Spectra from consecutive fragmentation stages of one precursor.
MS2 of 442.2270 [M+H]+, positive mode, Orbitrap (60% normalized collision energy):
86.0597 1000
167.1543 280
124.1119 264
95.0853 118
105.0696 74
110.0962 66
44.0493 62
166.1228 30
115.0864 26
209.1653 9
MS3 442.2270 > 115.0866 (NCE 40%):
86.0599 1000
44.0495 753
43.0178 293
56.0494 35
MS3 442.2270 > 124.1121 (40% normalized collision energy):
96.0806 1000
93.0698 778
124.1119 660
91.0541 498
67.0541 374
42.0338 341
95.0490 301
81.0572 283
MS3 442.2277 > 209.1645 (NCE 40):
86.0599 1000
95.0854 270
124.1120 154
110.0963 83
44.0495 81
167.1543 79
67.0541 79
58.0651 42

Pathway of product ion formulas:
C23H32N5O2S+ -(C18H21N3OS)-> C5H11N2O+
C23H32N5O2S+ -(C15H18N4O2S)-> C8H14N+
C23H32N5O2S+ -(C11H11N3OS)-> C12H21N2O+
FORMULA	C23H31N5O2S
SMILES	CC(=O)N1CCN(Cc2nnc(C(=O)NCc3ccc(C)cc3)s2)CC12CCCCC2
